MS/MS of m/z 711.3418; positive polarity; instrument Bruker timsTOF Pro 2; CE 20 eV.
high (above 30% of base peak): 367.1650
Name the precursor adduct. [2M+Na]+
What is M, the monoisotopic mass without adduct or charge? 344.1761
State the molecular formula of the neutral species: C17H21FN6O
